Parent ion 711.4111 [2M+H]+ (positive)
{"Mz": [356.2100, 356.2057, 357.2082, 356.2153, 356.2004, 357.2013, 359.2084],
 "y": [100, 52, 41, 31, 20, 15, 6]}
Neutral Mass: 355.2008
Formula: C19H25N5O2
Rdbe: 10
Instrument: Bruker timsTOF Pro 2
Collision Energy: 20 eV
Ccs: 274.3
